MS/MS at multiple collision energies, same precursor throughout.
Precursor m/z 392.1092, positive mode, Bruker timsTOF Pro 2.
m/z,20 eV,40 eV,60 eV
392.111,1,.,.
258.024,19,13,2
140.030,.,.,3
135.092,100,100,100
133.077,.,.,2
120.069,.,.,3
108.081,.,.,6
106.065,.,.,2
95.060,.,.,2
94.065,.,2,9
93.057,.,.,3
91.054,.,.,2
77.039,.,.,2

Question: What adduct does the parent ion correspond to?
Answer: [M+H]+
Question: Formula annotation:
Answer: C18H16ClF2N5O
Question: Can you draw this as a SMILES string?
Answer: c1nn(C)c2c1C(Nc1cnn(-c3ccc(F)cc3F)c(=O)c1Cl)CCC2
